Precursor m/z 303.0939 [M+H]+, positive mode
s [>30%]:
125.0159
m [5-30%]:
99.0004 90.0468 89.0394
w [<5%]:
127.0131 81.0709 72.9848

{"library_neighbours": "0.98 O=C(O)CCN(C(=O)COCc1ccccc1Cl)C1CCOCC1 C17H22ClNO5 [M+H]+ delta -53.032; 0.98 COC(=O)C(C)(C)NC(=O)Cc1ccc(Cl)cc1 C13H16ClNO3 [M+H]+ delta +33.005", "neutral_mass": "302.0856", "formula": "C13H19ClN2O2S", "name": "N-[2-(aminomethyl)cyclopentyl]-1-(2-chlorophenyl)methanesulfonamide", "smiles": "NCC1CCCC1NS(=O)(=O)Cc1ccccc1Cl", "instrument": "Bruker timsTOF Pro 2", "collision_energy": "60 eV", "ccs": "167.5"}
